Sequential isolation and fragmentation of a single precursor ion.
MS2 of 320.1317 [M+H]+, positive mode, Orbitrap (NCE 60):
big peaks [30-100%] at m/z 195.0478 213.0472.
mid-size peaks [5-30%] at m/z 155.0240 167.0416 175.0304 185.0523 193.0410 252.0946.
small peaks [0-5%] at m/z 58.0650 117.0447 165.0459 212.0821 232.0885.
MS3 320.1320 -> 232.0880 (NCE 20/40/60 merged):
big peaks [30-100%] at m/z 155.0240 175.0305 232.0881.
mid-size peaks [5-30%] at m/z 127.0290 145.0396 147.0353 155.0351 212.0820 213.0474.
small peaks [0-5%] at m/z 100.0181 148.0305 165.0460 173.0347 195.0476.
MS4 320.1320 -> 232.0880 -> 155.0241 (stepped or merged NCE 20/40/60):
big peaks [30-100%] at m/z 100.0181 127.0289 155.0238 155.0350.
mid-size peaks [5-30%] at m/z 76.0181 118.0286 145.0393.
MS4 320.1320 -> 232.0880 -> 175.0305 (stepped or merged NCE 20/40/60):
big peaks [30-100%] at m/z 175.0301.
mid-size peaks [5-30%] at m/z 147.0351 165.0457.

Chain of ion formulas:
C15H16F2N5O+ -(C3H5FN2)-> C12H11FN3O+ -(C3H8FN)-> C9H3N2O+
C15H16F2N5O+ -(C3H5FN2)-> C12H11FN3O+ -(C3H7N)-> C9H4FN2O+
{"formula": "C15H15F2N5O", "smiles": "CN(CCn1cccn1)C(=O)c1cccc2[nH]c(C(F)F)nc12"}
